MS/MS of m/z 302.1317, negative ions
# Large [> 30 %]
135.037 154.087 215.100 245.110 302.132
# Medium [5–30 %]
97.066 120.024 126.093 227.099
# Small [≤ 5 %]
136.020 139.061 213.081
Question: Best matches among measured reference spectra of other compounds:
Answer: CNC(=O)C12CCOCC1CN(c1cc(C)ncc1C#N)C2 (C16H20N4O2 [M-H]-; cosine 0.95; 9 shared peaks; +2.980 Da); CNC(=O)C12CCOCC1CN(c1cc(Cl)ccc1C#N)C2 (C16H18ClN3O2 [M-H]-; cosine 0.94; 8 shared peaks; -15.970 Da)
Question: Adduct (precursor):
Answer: [M-H]-
Question: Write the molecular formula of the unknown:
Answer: C16H18FN3O2
Question: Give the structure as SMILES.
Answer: CNC(=O)C12CCOCC1CN(c1ccc(F)cc1C#N)C2
Question: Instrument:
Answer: Bruker timsTOF Pro 2
Question: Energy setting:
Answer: 20/40/60 eV combined
Question: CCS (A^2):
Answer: 171.8
